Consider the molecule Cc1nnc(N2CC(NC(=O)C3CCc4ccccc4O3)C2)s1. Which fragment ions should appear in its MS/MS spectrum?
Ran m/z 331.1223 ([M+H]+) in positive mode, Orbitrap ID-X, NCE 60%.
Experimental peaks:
{"masses": [54.0338, 86.0058, 95.0603, 105.0698, 110.0600, 113.0167, 116.0276, 128.0276, 133.0647, 154.0432, 171.0699, 225.0806], "heights": [15, 18, 15, 44, 21, 19, 15, 15, 40, 100, 35, 37], "label": ["C3H4N+", "", "C5H7N2+", "C8H9+", "C6H8NO+", "C4H5N2S+", "C3H6N3S+", "C4H6N3S+", "C9H9O+", "C6H8N3S+", "C6H11N4S+", "C9H13N4OS+"]}
